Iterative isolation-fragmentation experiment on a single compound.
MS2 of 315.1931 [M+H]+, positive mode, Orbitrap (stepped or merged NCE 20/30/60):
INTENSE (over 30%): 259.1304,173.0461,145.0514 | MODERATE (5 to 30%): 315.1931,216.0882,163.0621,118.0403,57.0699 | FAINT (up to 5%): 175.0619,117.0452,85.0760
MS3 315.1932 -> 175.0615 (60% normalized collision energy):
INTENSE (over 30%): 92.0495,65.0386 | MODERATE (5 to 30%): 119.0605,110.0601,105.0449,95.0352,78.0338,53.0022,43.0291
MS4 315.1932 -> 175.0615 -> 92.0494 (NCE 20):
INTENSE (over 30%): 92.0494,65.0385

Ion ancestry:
C16H23N6O+ -(C8H16N2)-> C8H7N4O+
Molecular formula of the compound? C16H22N6O. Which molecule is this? 1-tert-butyl-4-[6-(1H-1,2,4-triazol-3-yl)pyridine-3-carbonyl]piperazine. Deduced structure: CC(C)(C)N1CCN(C(=O)c2ccc(-c3nc[nH]n3)nc2)CC1.
